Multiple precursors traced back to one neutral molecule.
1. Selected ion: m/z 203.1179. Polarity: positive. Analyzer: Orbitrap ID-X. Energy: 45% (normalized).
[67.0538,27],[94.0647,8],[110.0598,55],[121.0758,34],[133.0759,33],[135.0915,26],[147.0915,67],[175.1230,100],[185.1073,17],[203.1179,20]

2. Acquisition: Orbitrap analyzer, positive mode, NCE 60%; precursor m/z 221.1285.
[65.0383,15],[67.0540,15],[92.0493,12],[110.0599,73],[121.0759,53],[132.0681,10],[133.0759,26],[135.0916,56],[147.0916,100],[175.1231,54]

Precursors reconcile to 220.1212 from 203.1179 as [M+H-H2O]+, 220.1212 from 221.1285 as [M+H]+.
Composition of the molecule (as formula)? C12H16N2O2. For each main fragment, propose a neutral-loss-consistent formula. from the [M+H]+ precursor, 175.1231 C11H15N2+; 147.0916 C9H11N2+; 135.0916 C8H11N2+; 121.0759 C7H9N2+; 110.0599 C6H8NO+. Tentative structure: Cc1ccc(N2CCCC(C(=O)O)C2)nc1. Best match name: 1-(5-METHYLPYRIDIN-2-YL)PIPERIDINE-3-CARBOXYLIC ACID.
